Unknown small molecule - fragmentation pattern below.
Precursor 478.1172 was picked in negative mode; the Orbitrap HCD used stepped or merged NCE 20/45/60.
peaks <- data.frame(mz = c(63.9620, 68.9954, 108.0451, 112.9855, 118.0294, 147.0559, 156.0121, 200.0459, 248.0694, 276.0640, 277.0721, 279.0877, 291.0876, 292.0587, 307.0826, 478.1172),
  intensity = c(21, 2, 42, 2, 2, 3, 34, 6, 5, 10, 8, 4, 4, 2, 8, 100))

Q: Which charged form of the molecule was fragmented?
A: [M-H]-
Q: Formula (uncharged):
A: C23H21N5O5S
Q: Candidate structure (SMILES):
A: COc1ccccc1Oc1c(NS(=O)(=O)c2ccc(C)cn2)nc(-c2ccncc2)nc1OC
Q: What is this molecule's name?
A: Avosentan
